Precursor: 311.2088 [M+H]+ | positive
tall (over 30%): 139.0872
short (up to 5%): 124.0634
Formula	C15H26N4O3
Fragments	139.0872 C7H11N2O+
Smiles	CNC(=O)CC1(O)CCCN(Cc2c(C)nn(C)c2OC)C1
Instrument	Bruker timsTOF Pro 2
Collision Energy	20 eV
Ccs	172.5
